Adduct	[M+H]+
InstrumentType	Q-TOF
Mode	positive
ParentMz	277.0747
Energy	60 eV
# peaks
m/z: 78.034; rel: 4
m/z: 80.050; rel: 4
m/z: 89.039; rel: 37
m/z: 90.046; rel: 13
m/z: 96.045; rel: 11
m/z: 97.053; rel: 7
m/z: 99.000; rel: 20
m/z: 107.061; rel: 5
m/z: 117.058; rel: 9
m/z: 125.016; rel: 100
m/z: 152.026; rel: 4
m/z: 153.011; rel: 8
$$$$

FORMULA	C14H13ClN2O2
SMILES	Cc1c(Cl)cccc1C(=O)Nc1c[nH]c(=O)c(C)c1
